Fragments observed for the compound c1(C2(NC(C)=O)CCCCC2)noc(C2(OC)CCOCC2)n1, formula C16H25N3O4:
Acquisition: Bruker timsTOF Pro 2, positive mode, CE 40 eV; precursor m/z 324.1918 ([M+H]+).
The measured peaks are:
strong (30-100%): 98.0966, 115.0757 | medium (5-30%): 85.0650, 81.0701 | weak (0-5%): 135.0921, 123.0922, 140.1071, 83.0492
CCS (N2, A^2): 176.5
